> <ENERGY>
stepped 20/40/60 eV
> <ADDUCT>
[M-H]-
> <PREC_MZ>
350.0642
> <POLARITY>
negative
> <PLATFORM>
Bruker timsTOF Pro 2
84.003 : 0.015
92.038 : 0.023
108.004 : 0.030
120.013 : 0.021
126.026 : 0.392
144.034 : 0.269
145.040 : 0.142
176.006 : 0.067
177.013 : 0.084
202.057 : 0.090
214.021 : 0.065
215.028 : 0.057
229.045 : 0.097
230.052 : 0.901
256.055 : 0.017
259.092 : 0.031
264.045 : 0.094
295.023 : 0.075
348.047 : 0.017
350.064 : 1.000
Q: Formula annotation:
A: C15H17N3O3S2
Q: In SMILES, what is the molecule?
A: c1(C(=O)Nc2nc(C)c(C)s2)cccc(S(=O)(=O)NC2CC2)c1
